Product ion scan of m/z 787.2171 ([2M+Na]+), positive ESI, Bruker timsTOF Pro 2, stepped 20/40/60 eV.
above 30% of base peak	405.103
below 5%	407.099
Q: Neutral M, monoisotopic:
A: 382.1133
Q: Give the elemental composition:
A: C16H22N4O3S2
Q: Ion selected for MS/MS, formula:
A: C32H44N8NaO6S4+
